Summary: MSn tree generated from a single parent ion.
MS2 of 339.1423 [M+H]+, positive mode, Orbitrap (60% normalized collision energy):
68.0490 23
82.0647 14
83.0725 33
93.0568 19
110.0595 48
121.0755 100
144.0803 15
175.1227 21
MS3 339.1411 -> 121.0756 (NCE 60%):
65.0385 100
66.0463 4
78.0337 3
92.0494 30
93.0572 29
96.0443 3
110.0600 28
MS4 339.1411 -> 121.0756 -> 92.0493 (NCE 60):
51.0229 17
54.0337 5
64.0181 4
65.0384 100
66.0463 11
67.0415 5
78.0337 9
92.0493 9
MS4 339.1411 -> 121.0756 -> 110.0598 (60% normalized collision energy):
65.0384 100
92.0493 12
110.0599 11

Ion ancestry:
C16H18F3N4O+ -(C9H9F3N2O)-> C7H9N2+ -(CH3N)-> C6H6N+
- Neutral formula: C16H17F3N4O
- Canonical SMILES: FC(F)(F)c1ccnc(OC2CCN(Cc3ccccn3)CC2)n1
